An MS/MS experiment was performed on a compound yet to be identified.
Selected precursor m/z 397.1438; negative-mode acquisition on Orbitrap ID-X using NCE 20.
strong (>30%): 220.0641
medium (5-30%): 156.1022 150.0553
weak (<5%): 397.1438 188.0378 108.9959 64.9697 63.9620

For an [M-H]- ion, the uncharged species has mass 397.1438 + 1.0073 = 398.1511 Da.
Taking C18H26N2O6S from the 75 candidates at 5 ppm (-0.2 ppm error, RDBE 7).
Fragments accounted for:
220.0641 C8H14NO4S-, loss of C10H11NO2
156.1022 C8H14NO2-, loss of C10H11NO4S
150.0553 C8H8NO2-, loss of C10H17NO4S
64.9697 HO2S-, loss of C18H24N2O4
Candidate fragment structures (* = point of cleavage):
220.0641 *S(=O)(=O)N1CCC(C(=O)OCC)CC1
156.1022 *N1CCC(C(=O)OCC)CC1
150.0553 *NC(=O)c1ccc(OC)cc1
It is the C18H26N2O6S compound drawn as CCOC(=O)C1CCN(S(=O)(=O)CCNC(=O)c2ccc(OC)cc2)CC1.
